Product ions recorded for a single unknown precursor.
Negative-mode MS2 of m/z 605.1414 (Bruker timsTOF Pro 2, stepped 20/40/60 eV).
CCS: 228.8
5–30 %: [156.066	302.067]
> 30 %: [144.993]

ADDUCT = [2M-H]-
FORMULA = C13H15F2NO3S
RDBE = 6
GROUPS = carboxylic acid; amide; thioether; benzene ring; aryl fluoride
NAME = 3-{3-[(2,5-difluorophenyl)sulfanyl]-N-methylpropanamido}propanoic acid
SMILES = c1(SCCC(=O)N(C)CCC(=O)O)cc(F)ccc1F
